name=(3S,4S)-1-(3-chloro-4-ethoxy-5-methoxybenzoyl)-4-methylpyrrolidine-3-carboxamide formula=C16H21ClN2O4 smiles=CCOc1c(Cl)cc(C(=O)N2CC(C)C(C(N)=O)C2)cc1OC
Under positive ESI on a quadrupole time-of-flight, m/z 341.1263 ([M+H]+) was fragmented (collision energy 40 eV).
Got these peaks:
mz 185.0009 abund 999 / mz 157.0059 abund 134 / mz 213.0319 abund 72 / mz 129.0110 abund 32
